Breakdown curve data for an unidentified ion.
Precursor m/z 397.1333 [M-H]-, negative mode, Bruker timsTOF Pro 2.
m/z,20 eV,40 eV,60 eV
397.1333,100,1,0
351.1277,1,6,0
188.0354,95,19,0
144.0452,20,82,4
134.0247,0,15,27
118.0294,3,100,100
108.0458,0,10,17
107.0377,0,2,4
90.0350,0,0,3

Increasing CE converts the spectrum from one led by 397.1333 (C22H22ClN2O3-) to one led by 118.0294 (C7H4NO-).
{"formula": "C22H23ClN2O3", "smiles": "C1CC(C)(c2cccc(Cl)c2)CCN1C(=O)CC1Oc2ccccc2NC1=O", "name": "2-{2-[4-(3-chlorophenyl)-4-methylpiperidin-1-yl]-2-oxoethyl}-3,4-dihydro-2H-1,4-benzoxazin-3-one"}
